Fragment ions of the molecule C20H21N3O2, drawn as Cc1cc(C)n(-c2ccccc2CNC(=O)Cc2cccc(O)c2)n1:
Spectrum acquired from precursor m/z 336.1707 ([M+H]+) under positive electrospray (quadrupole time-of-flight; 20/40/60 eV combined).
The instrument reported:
>30% | 185.108 [C12H13N2+] 336.172 [C20H22N3O2+]
5-30% | 107.049 [C7H7O+] 143.073 144.081 170.084 [C11H10N2+]
